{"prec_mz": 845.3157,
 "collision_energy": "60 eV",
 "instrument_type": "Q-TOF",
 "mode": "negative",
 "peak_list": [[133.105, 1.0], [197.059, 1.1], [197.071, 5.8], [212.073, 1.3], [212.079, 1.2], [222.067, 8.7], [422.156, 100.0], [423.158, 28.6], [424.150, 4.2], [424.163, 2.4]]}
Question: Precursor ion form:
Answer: [2M-H]-
Question: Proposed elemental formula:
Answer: C23H25N3O3S
Question: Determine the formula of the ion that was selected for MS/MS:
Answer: C46H49N6O6S2-
Question: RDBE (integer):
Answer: 13
Question: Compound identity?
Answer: N-(pyridin-3-yl)-4-[(2,3,5,6-tetramethylbenzenesulfonamido)methyl]benzamide
Question: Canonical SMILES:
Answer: N(Cc1ccc(C(=O)Nc2cccnc2)cc1)S(=O)(=O)c1c(C)c(C)cc(C)c1C
